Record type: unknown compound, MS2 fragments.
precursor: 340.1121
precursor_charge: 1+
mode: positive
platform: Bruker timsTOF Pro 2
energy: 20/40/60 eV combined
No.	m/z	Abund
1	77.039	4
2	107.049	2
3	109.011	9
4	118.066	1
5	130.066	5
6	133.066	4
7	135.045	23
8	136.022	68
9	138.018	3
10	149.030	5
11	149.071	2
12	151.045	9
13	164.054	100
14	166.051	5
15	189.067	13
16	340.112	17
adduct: [M+H]+
neutral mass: 339.1041
formula: C18H17N3O2S
groups: methoxy; aniline nitrogen; thioether; benzene ring
smiles: n1nc(-c2ccc(OC)cc2)oc1CN1CCSc2ccccc21
name: 4-{[5-(4-methoxyphenyl)-1,3,4-oxadiazol-2-yl]methyl}-3,4-dihydro-2H-1,4-benzothiazine
